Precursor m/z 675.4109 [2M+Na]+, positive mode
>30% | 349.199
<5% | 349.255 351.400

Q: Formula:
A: C19H26N4O
Q: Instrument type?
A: Bruker timsTOF Pro 2
Q: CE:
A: 20 eV
Q: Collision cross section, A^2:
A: 253.1
